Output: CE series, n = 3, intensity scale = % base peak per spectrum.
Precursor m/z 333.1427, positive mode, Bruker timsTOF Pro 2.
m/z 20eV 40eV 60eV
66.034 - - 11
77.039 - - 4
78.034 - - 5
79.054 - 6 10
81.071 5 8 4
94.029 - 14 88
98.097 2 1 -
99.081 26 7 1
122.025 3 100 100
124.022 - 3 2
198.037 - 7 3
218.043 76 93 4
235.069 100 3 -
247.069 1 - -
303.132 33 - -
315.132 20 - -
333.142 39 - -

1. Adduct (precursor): [M+H]+
2. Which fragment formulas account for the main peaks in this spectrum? 315.132 C15H18F3N2O2+; 303.132 C14H18F3N2O2+; 235.069 C9H10F3N2O2+; 218.043 C9H7F3NO2+; 99.081 C6H11O+; 79.054 C6H7+; 66.034 C4H4N+
3. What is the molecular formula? C15H19F3N2O3
4. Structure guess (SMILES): CC(Oc1ncccc1C(=O)NCC1(CCO)CC1)C(F)(F)F
5. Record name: N-{[1-(2-hydroxyethyl)cyclopropyl]methyl}-2-[(1,1,1-trifluoropropan-2-yl)oxy]pyridine-3-carboxamide
